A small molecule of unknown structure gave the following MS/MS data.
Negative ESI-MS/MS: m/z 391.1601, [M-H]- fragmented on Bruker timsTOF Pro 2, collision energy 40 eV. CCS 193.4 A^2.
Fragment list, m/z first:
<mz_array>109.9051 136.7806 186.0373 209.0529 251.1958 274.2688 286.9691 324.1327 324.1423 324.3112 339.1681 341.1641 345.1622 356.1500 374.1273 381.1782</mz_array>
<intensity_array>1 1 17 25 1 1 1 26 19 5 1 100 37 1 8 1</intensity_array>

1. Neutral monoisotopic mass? 392.1660
2. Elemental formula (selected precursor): C19H21F2N4O3-
3. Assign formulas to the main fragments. 341.1641 C18H21N4O3-; 209.0529 C10H7F2N2O-
4. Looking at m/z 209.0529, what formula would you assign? C10H7F2N2O-
5. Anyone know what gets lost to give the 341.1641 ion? CF2
6. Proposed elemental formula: C19H22F2N4O3
7. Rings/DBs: 10
8. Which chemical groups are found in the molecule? amide, benzene ring, piperidine, pyrazole
9. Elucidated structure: NC(=O)CCC1CCCN(C(=O)c2c[nH]nc2-c2cccc(OC(F)F)c2)C1
10. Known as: 3-(1-{3-[3-(difluoromethoxy)phenyl]-1H-pyrazole-4-carbonyl}piperidin-3-yl)propanamide
